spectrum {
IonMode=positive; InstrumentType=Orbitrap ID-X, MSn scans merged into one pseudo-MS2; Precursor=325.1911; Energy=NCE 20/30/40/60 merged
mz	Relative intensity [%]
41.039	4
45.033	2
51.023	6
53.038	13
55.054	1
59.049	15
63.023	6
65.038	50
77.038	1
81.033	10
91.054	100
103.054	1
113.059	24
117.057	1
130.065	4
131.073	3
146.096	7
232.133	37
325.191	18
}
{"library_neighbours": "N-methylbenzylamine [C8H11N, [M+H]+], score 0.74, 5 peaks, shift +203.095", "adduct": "[M+H]+", "candidate_formulas": "C20H24N2O2 (+0.1 ppm), C12H28N4O4S (+2.2 ppm), C15H27F3N2S (-2.7 ppm), C18H29O3P (-5.0 ppm); 14 CHNOPSFCl formulas within 5 ppm", "formula": "C20H24N2O2", "diagnostic_ions": "91.054 = benzyl/tropylium", "groups": "ester; methoxy; tertiary amine; aniline nitrogen; benzene ring; piperidine", "smiles": "COC(=O)C1(Nc2ccccc2)CCN(Cc2ccccc2)CC1"}
